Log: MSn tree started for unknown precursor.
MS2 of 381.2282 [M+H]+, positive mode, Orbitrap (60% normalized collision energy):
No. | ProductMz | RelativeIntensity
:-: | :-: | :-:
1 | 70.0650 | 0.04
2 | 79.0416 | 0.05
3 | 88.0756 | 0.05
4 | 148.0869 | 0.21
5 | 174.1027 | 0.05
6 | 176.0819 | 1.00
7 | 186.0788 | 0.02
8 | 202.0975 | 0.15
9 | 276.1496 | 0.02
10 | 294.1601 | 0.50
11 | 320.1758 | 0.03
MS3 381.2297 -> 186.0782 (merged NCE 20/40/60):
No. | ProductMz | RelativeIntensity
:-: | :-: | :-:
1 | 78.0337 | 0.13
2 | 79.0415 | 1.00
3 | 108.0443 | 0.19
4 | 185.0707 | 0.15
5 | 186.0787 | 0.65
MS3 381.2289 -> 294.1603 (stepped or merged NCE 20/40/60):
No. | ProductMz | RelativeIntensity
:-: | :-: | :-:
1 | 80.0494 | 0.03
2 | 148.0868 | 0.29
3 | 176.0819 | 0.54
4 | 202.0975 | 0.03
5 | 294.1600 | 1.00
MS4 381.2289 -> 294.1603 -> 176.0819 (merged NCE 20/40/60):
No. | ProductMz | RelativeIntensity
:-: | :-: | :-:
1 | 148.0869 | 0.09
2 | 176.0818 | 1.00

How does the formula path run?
C22H29N4O2+ -(C11H19N2O)-> C11H10N2O+
C22H29N4O2+ -(C4H9NO)-> C18H20N3O+ -(C9H10)-> C9H10N3O+
1. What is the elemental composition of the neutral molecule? C22H28N4O2
2. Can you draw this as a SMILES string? Cc1cccc(C2CC(=O)c3c(C)nc(N4CCN(CCO)CC4)nc3C2)c1
